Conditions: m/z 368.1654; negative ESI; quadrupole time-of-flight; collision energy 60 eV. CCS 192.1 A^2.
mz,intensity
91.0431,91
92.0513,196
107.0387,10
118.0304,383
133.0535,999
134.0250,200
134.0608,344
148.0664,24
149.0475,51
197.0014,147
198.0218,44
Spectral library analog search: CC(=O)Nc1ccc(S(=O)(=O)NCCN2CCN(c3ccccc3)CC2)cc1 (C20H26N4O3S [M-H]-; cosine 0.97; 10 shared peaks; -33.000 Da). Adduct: [M-H]-. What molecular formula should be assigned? C17H27N3O4S. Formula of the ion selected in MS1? C17H26N3O4S-. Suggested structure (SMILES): CC(=O)Nc1ccc(S(=O)(=O)NCC(C(C)C)N2CCOCC2)cc1. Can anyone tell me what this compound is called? N-(4-{[3-methyl-2-(morpholin-4-yl)butyl]sulfamoyl}phenyl)acetamide.
